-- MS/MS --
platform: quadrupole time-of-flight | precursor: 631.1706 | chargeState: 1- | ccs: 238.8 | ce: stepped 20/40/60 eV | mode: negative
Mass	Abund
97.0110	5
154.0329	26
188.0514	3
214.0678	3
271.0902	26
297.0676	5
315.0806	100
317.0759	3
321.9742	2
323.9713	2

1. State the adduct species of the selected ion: [2M-H]-
2. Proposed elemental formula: C16H16N2O3S
3. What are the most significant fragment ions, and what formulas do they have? 315.0806 C16H15N2O3S-
4. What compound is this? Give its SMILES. Cc1ccccc1-c1nc(C(=O)N(CC(=O)O)C2CC2)cs1
5. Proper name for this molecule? 2-{N-cyclopropyl-1-[2-(2-methylphenyl)-1,3-thiazol-4-yl]formamido}acetic acid
